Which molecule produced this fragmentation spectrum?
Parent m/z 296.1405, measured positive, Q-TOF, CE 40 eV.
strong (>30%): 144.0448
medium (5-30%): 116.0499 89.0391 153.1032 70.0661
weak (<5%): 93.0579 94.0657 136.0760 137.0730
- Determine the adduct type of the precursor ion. [M+H]+
- So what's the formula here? C17H17N3O2
- Which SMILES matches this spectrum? c1(C(=O)N2CCCC2c2cc(C)on2)cc2ccccc2[nH]1
